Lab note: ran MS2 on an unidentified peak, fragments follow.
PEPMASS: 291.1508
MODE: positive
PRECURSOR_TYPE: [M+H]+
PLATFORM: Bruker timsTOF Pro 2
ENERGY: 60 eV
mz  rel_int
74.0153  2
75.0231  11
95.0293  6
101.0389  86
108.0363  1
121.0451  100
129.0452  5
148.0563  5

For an [M+H]+ ion, the uncharged species has mass 291.1508 - 1.0073 = 290.1435 Da.
10 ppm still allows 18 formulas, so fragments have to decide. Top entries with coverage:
C9H19FN8S -0.8 ppm, 55%
C16H19FN2O2 +1.6 ppm, 100%
C16H22N2OS -6.1 ppm, 51%
C9H16F2N8O +6.9 ppm, 55%
Highest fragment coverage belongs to C16H19FN2O2, which deviates by +1.6 ppm and has RDBE 8.
My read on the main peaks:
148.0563 C9H7FN+, loss of C7H13NO2
129.0452 C8H5N2+, loss of C8H15FO2
95.0293 C6H4F+, loss of C10H16N2O2
75.0231 C6H3+, loss of C10H17FN2O2
Solution: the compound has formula C16H19FN2O2 and SMILES CC1(C)COCCN1Cc1coc(-c2ccc(F)cc2)n1.
